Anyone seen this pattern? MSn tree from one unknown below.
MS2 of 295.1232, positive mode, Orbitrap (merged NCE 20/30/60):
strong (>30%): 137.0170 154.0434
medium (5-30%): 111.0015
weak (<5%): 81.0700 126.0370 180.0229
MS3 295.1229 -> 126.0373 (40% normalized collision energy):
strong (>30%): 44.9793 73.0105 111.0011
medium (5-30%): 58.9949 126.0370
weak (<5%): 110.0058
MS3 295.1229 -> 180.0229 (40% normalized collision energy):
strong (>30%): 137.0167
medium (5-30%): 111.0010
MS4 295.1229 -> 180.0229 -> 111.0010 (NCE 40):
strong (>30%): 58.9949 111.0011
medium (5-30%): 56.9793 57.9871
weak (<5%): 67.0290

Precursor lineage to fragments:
C13H19N4O2S+ -(C6H13NO)-> C7H6N3OS+
ADDUCT: [M+H]+
FORMULA: C13H18N4O2S
SMILES: O=C(NCc1cn2ccsc2n1)NC1CCC(O)CC1
